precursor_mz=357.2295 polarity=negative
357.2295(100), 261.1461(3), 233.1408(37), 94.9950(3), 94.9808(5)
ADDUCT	[M-H]-
FORMULA	C20H30N4O2
SMILES	CC(NC(=O)CC1CCCCC1)C(=O)NC1CCN(c2ccccn2)C1
INSTRUMENT	Orbitrap ID-X
COLLISION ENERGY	NCE 20
